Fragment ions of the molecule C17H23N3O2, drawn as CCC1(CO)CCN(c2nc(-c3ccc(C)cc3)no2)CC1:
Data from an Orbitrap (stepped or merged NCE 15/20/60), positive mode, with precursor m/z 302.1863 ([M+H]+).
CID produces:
strong (>30%): 126.128 170.118 302.187
medium (5-30%): 55.054 56.049 67.054 69.070 81.070 84.081 88.039 109.101 114.055
weak (<5%): 41.038 43.018 70.065 96.081 97.101 110.096
